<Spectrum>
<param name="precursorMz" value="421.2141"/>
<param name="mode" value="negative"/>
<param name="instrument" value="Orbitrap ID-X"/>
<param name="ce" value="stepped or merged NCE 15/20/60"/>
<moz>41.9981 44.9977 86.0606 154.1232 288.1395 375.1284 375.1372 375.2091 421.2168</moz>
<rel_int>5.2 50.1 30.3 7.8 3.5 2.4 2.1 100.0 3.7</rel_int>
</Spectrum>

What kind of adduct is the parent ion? [M+HCOO]-. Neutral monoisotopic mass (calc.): 376.2162. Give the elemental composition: C21H29FN2O3. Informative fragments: 41.9981 = cyanate. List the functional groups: amide; benzene ring; piperidine; aryl fluoride. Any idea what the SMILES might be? CC(C)C(=O)N1CCC(C(=O)NC2(c3ccc(F)cc3)CCOCC2)CC1.
